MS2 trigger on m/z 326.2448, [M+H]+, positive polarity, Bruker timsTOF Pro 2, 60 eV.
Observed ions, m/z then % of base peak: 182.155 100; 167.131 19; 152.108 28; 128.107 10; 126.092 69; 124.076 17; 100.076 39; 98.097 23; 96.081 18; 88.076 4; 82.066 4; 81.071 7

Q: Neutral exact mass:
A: 325.2365
Q: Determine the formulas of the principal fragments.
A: 182.155 C11H20NO+; 152.108 C9H14NO+; 126.092 C7H12NO+; 100.076 C5H10NO+; 98.097 C6H12N+
Q: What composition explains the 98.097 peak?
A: C6H12N+
Q: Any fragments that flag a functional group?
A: 100.076 = methylene-morpholinium
Q: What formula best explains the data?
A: C17H31N3O3
Q: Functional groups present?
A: amide; tertiary amine; piperazine; morpholine
Q: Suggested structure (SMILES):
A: CC(C)(C)C(=O)N1CCN(CC(=O)N2CCOCC2)C(C)(C)C1
